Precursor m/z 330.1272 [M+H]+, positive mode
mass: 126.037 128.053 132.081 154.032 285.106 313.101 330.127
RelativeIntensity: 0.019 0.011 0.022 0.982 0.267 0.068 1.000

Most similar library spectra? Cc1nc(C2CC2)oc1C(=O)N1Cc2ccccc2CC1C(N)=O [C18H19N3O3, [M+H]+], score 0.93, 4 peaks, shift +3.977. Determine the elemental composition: C17H19N3O2S. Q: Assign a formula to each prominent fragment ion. 313.101 C17H17N2O2S+; 285.106 C16H17N2OS+; 154.032 C7H8NOS+. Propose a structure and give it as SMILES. CCc1nc(C)c(C(=O)N2Cc3ccccc3CC2C(N)=O)s1. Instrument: Bruker timsTOF Pro 2. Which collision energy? 20 eV. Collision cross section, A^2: 178.6.
